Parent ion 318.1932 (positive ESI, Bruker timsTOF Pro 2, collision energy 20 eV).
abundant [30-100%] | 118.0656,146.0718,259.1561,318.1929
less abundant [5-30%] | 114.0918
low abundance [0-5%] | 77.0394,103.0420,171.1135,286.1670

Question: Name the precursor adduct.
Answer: [M+H]+
Question: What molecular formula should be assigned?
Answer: C16H23N5O2
Question: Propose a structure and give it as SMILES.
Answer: CNC(=O)C1(COC)CCCN1Cc1ccc2c(c1)nnn2C
